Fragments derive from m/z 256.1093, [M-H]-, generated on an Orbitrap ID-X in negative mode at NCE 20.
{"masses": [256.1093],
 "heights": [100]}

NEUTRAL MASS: 257.1164
FORMULA: C14H15N3O2
